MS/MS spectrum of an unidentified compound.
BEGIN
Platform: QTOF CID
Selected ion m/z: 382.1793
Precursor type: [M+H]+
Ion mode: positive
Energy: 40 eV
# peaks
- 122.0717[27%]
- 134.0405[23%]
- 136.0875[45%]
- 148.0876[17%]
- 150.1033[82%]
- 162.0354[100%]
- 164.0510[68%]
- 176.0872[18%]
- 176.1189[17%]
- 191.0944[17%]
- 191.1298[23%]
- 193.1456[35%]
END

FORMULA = C19H20FN7O
NAME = 1-[1-(4-fluorophenyl)-1H-1,2,3-triazole-4-carbonyl]-4-(6-methylpyridazin-3-yl)-1,4-diazepane
SMILES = Cc1ccc(N2CCCN(C(=O)c3cn(-c4ccc(F)cc4)nn3)CC2)nn1
